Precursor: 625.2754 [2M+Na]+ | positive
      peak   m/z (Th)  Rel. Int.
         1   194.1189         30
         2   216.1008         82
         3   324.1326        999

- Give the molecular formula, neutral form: C16H19N3O3
- Molecular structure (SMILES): O=C(CCc1nc(-c2ccoc2)no1)N1CCC(C2CC2)C1
- Instrument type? Bruker timsTOF Pro 2
- CE: 40 eV
- Collision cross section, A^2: 243.2
